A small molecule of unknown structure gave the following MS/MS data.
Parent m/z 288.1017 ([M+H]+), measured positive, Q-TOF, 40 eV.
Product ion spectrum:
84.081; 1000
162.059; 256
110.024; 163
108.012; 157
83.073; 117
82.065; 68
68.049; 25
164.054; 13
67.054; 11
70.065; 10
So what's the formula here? C11H17N3O4S
Structural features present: amide; sulfonamide; piperidine
Structure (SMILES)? Cc1cc(C(=O)NC2CCCN(S(C)(=O)=O)C2)no1
